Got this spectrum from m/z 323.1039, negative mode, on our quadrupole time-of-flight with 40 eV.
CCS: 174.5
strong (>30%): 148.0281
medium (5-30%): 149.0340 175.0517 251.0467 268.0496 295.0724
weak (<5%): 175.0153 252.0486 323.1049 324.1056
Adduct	[M-H]-
Formula	C18H16N2O4
Rdbe	12
Smiles	O=C(Nc1ccc2oc(=O)[nH]c2c1)c1ccccc1OC1CCC1
Name	2-cyclobutoxy-N-(2-oxo-2,3-dihydro-1,3-benzoxazol-5-yl)benzamide
